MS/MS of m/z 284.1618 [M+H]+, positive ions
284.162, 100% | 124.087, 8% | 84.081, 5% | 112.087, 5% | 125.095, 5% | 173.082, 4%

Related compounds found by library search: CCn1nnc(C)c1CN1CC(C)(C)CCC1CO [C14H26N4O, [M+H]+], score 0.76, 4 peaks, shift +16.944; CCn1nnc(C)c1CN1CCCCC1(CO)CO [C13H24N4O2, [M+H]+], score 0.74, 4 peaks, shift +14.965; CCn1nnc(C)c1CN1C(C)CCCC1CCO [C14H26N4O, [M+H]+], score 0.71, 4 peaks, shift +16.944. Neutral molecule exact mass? 283.1545. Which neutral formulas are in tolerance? C14H17N7 (-0.1 ppm), C10H22FN3O5 (+0.6 ppm), C16H20F3N (-0.9 ppm), C11H26FN3S2 (-2.5 ppm), C11H18FN7O (-4.1 ppm); 10 CHNOPSFCl formulas within 5 ppm. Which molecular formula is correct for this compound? C14H17N7. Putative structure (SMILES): CCn1nnc(C)c1CNc1cnn(-c2ccccc2)n1. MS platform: Orbitrap ID-X. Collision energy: NCE 20.
